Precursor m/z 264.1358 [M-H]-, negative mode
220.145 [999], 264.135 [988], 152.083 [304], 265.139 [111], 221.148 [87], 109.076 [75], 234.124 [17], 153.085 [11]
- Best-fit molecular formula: C13H19N3O3
- Assign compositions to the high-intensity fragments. 220.145 C12H18N3O-, 152.083 C7H10N3O-, 109.076 C6H9N2-
- Mass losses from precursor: CO2 (carbon dioxide) to 220.145
- Functional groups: carboxylic acid; amide; pyrrolidine; pyrazole
- Canonical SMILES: Cc1nn(C)c(C)c1C(=O)N1CCC(C)(C(=O)O)C1
- MS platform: Bruker timsTOF Pro 2
- Collision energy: 20 eV
- CCS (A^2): 177.5
